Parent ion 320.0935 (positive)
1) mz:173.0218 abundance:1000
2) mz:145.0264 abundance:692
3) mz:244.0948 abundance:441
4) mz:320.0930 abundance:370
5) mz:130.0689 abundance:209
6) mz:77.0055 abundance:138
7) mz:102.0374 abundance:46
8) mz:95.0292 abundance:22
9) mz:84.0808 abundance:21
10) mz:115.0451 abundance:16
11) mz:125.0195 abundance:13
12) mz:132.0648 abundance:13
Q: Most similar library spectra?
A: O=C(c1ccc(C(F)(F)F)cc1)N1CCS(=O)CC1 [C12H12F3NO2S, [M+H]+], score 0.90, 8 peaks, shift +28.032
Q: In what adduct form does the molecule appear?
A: [M+H]+
Q: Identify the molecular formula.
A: C14H16F3NO2S
Q: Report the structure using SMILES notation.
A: c1c(C(=O)N2CCS(=O)C(C)(C)C2)cccc1C(F)(F)F
Q: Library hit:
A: 2,2-dimethyl-4-[3-(trifluoromethyl)benzoyl]-1lambda4-thiomorpholin-1-one
Q: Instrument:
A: Bruker timsTOF Pro 2
Q: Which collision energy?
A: 20/40/60 eV combined
Q: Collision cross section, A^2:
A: 167.7
